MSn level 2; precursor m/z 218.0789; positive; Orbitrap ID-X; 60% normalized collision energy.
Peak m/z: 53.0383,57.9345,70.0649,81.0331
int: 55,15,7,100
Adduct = [M+Na]+
Formula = C10H13NO3
Fragments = 53.0383 C4H5+
Smiles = O=C(O)c1coc(C2CCCCC2)n1
Name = 2-Cyclohexyl-oxazole-4-carboxylic acid
